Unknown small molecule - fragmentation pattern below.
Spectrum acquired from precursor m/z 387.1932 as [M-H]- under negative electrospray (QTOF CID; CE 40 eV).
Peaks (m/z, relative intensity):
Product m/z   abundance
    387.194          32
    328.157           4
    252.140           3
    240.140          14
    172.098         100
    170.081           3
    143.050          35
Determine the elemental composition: C21H28N2O5. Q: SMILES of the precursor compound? COC(C(=O)O)C1CCN(C(=O)CC2c3ccccc3CCN2C(C)=O)CC1.
